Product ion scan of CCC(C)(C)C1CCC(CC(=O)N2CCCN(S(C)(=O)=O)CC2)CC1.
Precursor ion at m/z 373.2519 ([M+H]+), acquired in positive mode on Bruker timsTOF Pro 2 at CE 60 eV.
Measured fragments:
> 30 %:
101.108 [C5H13N2+]; 179.086; 99.093 [C5H11N2+]; 95.086 [C7H11+]; 93.071 [C7H9+]
5–30 %:
81.071 [C6H9+]; 79.055 [C6H7+]; 107.087 [C8H11+]; 151.055; 77.040 [C6H5+]; 91.055 [C7H7+]; 121.102 [C9H13+]; 109.102 [C8H13+]; 97.102 [C7H13+]; 85.077; 122.028 [C3H8NO2S+]
